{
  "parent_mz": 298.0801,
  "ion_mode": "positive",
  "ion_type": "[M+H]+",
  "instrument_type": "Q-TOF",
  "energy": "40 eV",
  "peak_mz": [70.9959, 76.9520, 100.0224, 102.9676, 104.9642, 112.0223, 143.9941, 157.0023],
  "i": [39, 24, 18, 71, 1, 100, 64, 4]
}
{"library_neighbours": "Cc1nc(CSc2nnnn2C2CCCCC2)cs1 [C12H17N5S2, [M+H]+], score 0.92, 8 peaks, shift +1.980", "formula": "C11H15N5OS2", "fragments": "143.9941 C5H6NS2+; 112.0223 C5H6NS+; 100.0224 C4H6NS+", "smiles": "S(Cc1csc(C)n1)c1nnnn1C1CCOCC1", "name": "5-{[(2-methyl-1,3-thiazol-4-yl)methyl]sulfanyl}-1-(oxan-4-yl)-1H-1,2,3,4-tetrazole"}
